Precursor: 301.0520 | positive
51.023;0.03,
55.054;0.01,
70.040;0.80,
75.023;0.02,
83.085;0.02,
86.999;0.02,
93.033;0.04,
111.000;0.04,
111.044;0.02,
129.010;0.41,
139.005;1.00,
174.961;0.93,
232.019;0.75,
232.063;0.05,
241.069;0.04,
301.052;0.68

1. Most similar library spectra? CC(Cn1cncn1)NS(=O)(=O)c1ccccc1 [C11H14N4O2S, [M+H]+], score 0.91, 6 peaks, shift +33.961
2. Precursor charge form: [M+H]+
3. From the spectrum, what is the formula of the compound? C11H13ClN4O2S
4. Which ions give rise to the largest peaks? 232.019 C9H11ClNO2S+; 174.961 C6H4ClO2S+; 111.000 C6H4Cl+; 70.040 C2H4N3+
5. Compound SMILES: CC(CNS(=O)(=O)c1ccc(Cl)cc1)n1cncn1
6. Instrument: Orbitrap ID-X
7. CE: NCE 20/30/60 merged
